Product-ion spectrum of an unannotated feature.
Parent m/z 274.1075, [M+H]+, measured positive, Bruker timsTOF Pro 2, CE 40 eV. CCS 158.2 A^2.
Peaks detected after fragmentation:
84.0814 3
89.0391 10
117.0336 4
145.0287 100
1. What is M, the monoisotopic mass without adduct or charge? 273.1001
2. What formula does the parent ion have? C15H16NO4+
3. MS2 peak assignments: 145.0287 C9H5O2+; 117.0336 C8H5O+; 89.0391 C7H5+
4. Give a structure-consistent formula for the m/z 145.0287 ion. C9H5O2+
5. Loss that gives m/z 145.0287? C6H11NO2
6. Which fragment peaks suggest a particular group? 84.0814 = tetrahydropyridinium (piperidine type)
7. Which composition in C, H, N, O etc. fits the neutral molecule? C15H15NO4
8. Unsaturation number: 9
9. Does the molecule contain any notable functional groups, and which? carboxylic acid, amide, benzene ring, piperidine, furan
10. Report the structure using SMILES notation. O=C(O)C1CCCCN1C(=O)c1coc2ccccc12
